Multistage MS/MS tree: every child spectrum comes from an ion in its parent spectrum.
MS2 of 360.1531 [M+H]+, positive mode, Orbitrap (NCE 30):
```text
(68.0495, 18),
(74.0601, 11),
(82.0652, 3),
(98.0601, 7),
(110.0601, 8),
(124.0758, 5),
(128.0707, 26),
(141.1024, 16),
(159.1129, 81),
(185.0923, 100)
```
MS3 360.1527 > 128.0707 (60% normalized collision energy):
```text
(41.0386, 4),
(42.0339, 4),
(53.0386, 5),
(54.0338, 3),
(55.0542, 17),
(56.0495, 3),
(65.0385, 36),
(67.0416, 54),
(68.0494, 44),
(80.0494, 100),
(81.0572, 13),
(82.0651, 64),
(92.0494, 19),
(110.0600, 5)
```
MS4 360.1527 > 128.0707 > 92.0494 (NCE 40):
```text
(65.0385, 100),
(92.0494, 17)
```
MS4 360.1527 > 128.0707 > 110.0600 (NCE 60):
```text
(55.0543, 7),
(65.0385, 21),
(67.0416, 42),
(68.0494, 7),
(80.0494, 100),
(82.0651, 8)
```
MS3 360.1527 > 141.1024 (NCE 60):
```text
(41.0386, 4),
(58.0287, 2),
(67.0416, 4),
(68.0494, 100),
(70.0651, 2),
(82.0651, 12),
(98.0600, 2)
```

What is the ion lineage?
C16H21F3N3O3+ -(C10H11F3N2O)-> C6H10NO2+ -(H4O2)-> C6H6N+
C16H21F3N3O3+ -(C10H11F3N2O)-> C6H10NO2+ -(H2O)-> C6H8NO+
C16H21F3N3O3+ -(C9H8F3NO2)-> C7H13N2O+
Q: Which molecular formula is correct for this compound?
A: C16H20F3N3O3
Q: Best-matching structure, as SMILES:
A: CNC(=O)CC1CN(C(=O)NCc2cccc(C(F)(F)F)c2)CC1O
